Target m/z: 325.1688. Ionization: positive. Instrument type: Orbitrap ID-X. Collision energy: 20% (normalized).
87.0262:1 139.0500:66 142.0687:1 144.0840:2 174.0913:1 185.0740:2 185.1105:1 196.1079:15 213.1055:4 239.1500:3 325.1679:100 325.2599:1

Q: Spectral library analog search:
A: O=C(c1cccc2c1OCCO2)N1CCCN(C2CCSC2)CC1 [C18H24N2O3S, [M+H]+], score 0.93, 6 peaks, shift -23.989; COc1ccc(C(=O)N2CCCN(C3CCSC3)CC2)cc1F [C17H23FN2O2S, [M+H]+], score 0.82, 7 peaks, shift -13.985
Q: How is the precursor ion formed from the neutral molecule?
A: [M+H]+
Q: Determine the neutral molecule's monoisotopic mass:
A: 324.1620
Q: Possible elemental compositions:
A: C15H24N4O2S (-1.5 ppm), C16H30Cl2O2 (-2.4 ppm), C14H28O6S (+2.7 ppm), C16H25N2O3P (+3.8 ppm); 14 CHNOPSFCl formulas within 5 ppm
Q: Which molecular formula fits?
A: C15H24N4O2S
Q: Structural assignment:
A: COc1nn(C)cc1C(=O)N1CCCN(C2CCSC2)CC1
